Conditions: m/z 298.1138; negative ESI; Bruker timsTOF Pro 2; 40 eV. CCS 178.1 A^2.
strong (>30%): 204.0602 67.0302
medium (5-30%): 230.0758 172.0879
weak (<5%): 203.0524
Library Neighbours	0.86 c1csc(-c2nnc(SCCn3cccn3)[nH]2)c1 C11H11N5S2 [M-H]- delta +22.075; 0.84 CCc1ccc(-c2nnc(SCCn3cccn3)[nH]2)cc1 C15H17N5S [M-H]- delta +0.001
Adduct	[M-H]-
Formula	C15H17N5S
Fragments	230.0758 C12H12N3S-, 204.0602 C10H10N3S-, 172.0879 C10H10N3-, 67.0302 C3H3N2-
Smiles	CCc1ccc(-c2nnc(SCCn3ccnc3)[nH]2)cc1
